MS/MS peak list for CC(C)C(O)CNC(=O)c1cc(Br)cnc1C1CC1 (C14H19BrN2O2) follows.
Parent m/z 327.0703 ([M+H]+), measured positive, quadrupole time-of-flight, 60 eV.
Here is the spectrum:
- high (above 30% of base peak): 117.058 [C8H7N+]
- mid (5-30%): 89.039, 90.046, 116.050 [C8H6N+], 145.052 [C9H7NO+], 194.968 [C8H6BrN+], 195.976 [C8H7BrN+]
- low (below 5%): 144.045 [C9H6NO+], 223.971 [C9H7BrNO+]
Ion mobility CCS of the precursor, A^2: 173.8
